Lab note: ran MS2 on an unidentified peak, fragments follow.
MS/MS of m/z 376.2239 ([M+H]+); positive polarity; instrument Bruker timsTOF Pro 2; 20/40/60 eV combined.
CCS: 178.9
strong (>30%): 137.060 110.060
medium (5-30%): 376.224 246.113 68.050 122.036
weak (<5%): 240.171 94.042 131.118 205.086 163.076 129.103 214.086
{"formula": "C20H29N3O4", "groups": "alcohol; methoxy; tertiary amine; benzene ring; piperazine", "name": "2-[4-({4-[(3,5-dimethyl-1,2-oxazol-4-yl)methoxy]-3-methoxyphenyl}methyl)piperazin-1-yl]ethan-1-ol", "smiles": "COc1cc(CN2CCN(CCO)CC2)ccc1OCc1c(C)noc1C"}
